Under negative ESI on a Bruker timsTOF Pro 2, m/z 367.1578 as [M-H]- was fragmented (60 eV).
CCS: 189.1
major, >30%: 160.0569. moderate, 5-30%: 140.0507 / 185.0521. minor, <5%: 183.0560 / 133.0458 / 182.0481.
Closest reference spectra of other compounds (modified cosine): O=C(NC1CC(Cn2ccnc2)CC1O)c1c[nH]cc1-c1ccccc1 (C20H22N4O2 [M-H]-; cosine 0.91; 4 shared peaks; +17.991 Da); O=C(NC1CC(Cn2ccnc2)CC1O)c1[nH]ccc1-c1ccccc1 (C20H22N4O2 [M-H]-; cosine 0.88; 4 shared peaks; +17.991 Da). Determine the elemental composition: C20H21FN4O2. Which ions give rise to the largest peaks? 185.0521 C11H6FN2-, 183.0560 C11H7N2O-, 160.0569 C10H7FN-, 140.0507 C10H6N-. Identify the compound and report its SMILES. O=C(NC1CC(Cn2cccn2)CC1O)c1c[nH]cc1-c1ccccc1F.
